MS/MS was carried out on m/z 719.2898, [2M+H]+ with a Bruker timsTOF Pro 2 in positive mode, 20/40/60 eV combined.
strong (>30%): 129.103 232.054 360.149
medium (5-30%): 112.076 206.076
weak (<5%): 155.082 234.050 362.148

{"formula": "C17H21N5O2S", "precursor_ion": "C34H43N10O4S2+", "smiles": "Cc1cc(C)cc(-c2nnc(NC(=O)NC3CCC(=O)N(C)C3)s2)c1"}
